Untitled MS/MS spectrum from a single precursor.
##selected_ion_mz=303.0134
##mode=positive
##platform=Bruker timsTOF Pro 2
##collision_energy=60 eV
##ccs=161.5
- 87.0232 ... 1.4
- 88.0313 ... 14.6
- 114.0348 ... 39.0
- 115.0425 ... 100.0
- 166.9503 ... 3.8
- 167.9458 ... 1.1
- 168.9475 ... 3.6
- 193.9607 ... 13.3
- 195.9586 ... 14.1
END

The [M+H]+ assignment implies a neutral mass of 303.0134 - 1.0073 = 302.0061 Da.
Allowing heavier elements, C14H11BrN2O fits at +2.1 ppm (RDBE 10).
So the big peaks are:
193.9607 C8H5BrN+, loss of C6H7NO
166.9503 C7H4Br+, loss of C7H8N2O
115.0425 C8H5N+, loss of C6H7BrNO
114.0348 C8H4N+, loss of C6H8BrNO
Explained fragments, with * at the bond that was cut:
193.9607 *Cc1ccc(C#N)cc1Br
166.9503 *Cc1ccc(*)cc1Br
115.0425 *Cc1ccc(C#N)cc1*
114.0348 *Cc1ccc(C#N)cc1*
Thus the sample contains 3-bromo-4-[(4-methyl-2-oxo-1,2-dihydropyridin-1-yl)methyl]benzonitrile (C14H11BrN2O), drawn as Cc1ccn(Cc2ccc(C#N)cc2Br)c(=O)c1.
